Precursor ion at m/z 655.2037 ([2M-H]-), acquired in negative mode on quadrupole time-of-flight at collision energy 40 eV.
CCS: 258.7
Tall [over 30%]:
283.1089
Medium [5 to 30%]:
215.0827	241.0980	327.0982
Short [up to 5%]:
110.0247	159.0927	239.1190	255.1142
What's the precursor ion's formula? C34H31N4O10-. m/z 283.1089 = C16H15N2O3-. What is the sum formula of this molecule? C17H16N2O5. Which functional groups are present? carboxylic acid; amide; lactam; benzene ring; furan. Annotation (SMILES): c1ccc(N2C(=O)C(NC(=O)c3ccc(C(=O)O)o3)CC2C)cc1.
